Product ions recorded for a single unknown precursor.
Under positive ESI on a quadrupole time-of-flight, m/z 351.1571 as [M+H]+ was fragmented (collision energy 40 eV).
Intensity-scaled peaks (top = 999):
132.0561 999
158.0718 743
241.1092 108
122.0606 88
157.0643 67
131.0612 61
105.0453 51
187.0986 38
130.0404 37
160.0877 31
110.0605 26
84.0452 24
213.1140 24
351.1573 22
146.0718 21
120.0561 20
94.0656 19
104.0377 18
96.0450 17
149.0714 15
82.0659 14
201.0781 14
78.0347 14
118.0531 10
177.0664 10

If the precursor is [M+H]+, then M = 351.1571 - 1.0073 = 350.1498 Da.
Got 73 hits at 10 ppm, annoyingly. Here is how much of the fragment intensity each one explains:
C15H19FN6O3 -1.3 ppm, 100%
C18H18N6O2 +2.0 ppm, 100%
C16H23N4O3P -2.7 ppm, 100%
C18H26N2OS2 +3.3 ppm, 100%
C13H19ClN10 +4.4 ppm, 100%
Both C18H18N6O2 and C13H19ClN10 account for the product ions equally. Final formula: C18H18N6O2 (+2.0 ppm, RDBE 13).
What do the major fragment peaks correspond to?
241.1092 C13H13N4O+, loss of C5H6N2O
187.0986 C10H11N4+, loss of C8H8N2O2
160.0877 C9H10N3+, loss of C9H9N3O2
158.0718 C9H8N3+, loss of C9H11N3O2
132.0561 C7H6N3+, loss of C11H13N3O2
131.0612 C8H7N2+, loss of C10H12N4O2
130.0404 C7H4N3+, loss of C11H15N3O2
122.0606 C7H8NO+, loss of C11H11N5O
105.0453 C6H5N2+, loss of C12H14N4O2
Candidate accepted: N#Cc1cnccc1N1CC(N2CC(c3nc(C4CC4)no3)CC2=O)C1, C18H18N6O2.
